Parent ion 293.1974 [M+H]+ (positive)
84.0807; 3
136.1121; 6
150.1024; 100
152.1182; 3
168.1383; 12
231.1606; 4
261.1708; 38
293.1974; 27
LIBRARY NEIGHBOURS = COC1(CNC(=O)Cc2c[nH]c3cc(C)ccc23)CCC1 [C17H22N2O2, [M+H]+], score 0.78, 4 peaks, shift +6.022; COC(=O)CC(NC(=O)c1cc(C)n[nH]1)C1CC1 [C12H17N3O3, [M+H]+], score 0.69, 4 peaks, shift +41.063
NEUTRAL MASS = 292.1899
FORMULA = C15H24N4O2
SMILES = COC1CCCN(C2CCCN(c3cnn(C)c3)C2=O)C1
INSTRUMENT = Orbitrap ID-X
COLLISION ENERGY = NCE 30
